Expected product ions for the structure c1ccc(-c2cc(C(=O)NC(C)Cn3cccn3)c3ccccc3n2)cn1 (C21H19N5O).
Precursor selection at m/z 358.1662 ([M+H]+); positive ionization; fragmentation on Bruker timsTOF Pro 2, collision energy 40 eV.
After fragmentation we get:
205.0770|100  232.0878|3  233.0719|20  290.1294|19
